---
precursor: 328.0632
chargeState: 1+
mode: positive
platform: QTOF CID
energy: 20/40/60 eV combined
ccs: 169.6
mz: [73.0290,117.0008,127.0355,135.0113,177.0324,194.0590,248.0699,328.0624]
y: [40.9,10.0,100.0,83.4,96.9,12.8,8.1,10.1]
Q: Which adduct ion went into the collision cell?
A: [M+H]+
Q: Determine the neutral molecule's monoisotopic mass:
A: 327.0552
Q: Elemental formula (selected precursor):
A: C12H14F4NO3S+
Q: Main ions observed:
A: 194.0590 C8H8F4N+, 177.0324 C8H5F4+, 135.0113 C4H7O3S+
Q: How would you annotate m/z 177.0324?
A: C8H5F4+
Q: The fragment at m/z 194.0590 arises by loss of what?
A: C4H6O3S
Q: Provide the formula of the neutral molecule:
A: C12H13F4NO3S
Q: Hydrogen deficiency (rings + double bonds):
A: 5
Q: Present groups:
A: amide, benzene ring, trifluoromethyl, aryl fluoride
Q: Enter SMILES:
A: CS(=O)(=O)CCC(=O)NC(c1ccc(F)cc1)C(F)(F)F
